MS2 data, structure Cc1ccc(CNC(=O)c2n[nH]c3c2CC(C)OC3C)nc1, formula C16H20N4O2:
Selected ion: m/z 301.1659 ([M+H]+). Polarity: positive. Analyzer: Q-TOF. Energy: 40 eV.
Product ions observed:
large (> 30 %): 106.0656 [C7H8N+] 135.0561 [C7H7N2O+] 179.0822 [C9H11N2O2+]. medium (5–30 %): 77.0392 [C6H5+] 79.0547 123.0925 [C7H11N2+] 240.1157 [C14H14N3O+]. small (≤ 5 %): 239.1303 [C14H15N4+] 283.1559 [C16H19N4O+].
